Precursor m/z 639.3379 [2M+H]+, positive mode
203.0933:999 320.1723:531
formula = C15H21N5O3
smiles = CCCN(CC(=O)O)C(=O)c1cn(C)nc1-c1cnn(CC)c1
instrument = Bruker timsTOF Pro 2
collision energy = 40 eV
ccs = 249.1
